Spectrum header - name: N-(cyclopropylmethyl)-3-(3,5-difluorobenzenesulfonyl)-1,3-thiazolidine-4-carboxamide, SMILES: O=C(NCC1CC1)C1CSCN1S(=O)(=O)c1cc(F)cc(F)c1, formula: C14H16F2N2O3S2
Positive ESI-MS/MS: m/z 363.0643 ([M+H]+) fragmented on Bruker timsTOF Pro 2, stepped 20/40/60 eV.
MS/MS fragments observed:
+++ 30-100%: 263.996	113.020	363.064	86.006. ++ 5-30%: 176.982	265.992	309.017	88.022	141.026	158.064	116.017. + 0-5%: 84.081.
